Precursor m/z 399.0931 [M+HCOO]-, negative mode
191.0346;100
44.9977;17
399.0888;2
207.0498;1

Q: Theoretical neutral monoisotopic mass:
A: 354.0951
Q: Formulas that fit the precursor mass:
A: C16H18O9 (-0.5 ppm), C18H21ClFO2P (-0.8 ppm), C19H21Cl2FO (-1.3 ppm), C21H14N4S (+2.8 ppm); 56 CHNOPSFCl formulas within 5 ppm
Q: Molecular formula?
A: C16H18O9
Q: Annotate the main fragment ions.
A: 191.0346 C10H7O4-, 44.9977 CHO2-
Q: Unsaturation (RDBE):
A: 8
Q: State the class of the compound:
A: Coumarin glycosides
Q: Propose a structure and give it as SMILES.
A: COc1cc2ccc(=O)oc2cc1OC1OC(CO)C(O)C(O)C1O
Q: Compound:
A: Scopolin
Q: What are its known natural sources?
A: Murraya paniculata, Artemisia iwayomogi and 34 more
Q: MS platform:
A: Orbitrap ID-X
Q: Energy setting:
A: 15% (normalized)
